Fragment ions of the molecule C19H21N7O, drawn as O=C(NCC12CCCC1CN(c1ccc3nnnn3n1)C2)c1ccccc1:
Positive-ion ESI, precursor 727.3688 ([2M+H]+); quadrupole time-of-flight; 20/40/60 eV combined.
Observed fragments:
strong (>30%): 364.190
medium (5-30%): 105.034 308.177
weak (<5%): 187.124
Collision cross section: 264.1
